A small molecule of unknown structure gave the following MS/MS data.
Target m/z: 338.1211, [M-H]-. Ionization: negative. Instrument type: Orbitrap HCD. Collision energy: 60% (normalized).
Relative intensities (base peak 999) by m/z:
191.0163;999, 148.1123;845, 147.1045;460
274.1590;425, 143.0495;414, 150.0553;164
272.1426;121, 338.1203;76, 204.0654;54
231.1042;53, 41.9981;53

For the [M-H]- case the neutral comes to 338.1211 + 1.0073 = 339.1284 Da.
27 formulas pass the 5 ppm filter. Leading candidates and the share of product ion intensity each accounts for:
C12H17N7O5 -2.2 ppm, 83%
C20H21NO2S -2.7 ppm, 98%
C20H18FNO3 +3.8 ppm, 85%
In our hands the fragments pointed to C20H21NO2S: -2.7 ppm, RDBE 11.
Fragment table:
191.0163 C10H7O2S-, loss of C10H13N
148.1123 C10H14N-, loss of C10H6O2S
147.1045 C10H13N-, loss of C10H7O2S
These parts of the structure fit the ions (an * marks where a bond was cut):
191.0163 *S(=O)(=O)c1cccc2ccccc12
148.1123 *Nc1ccc(CCCC)cc1
147.1045 *Nc1ccc(CCCC)cc1
Candidate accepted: C(CC)Cc1ccc(NS(=O)(=O)c2cccc3ccccc23)cc1, C20H21NO2S.
